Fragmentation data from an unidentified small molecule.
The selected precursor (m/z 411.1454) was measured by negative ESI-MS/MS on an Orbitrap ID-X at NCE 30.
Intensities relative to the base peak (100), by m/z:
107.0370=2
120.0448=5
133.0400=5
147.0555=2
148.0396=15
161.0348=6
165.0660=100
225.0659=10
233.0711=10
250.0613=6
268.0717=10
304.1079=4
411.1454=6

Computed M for [M-H]-: 411.1454 + 1.0073 = 412.1527
Only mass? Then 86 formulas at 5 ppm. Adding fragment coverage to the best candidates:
C19H21ClN8O 0.0 ppm, 100%
C18H21N8O2P +0.4 ppm, 100%
C14H18F2N10O3 -1.1 ppm, 96%
C17H17FN10O2 +1.6 ppm, 94%
C24H20N4O3 -2.1 ppm, 100%
Tie-break: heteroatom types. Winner C24H20N4O3 (-2.1 ppm, RDBE 17); runner-up C19H21ClN8O needs more element kinds.
Main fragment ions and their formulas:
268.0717 C14H10N3O3-, loss of C10H9N
250.0613 C14H8N3O2-, loss of C10H11NO
225.0659 C13H9N2O2-, loss of C11H10N2O
165.0660 C8H9N2O2-, loss of C16H10N2O
161.0348 C8H5N2O2-, loss of C16H14N2O
148.0396 C8H6NO2-, loss of C16H13N3O
120.0448 C7H6NO-, loss of C17H13N3O2
Likely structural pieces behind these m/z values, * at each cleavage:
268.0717 *NC(=O)CN1C(=O)c2cccnc2Oc2ccccc21
225.0659 *CN1C(=O)c2cccnc2Oc2ccccc21
The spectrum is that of N-[2-(1H-indol-3-yl)ethyl]-2-(5-oxopyrido[2,3-b][1,5]benzoxazepin-6(5H)-yl)acetamide, C24H20N4O3, SMILES O=C(CN1C(=O)c2cccnc2Oc2ccccc21)NCCc1c[nH]c2ccccc12.
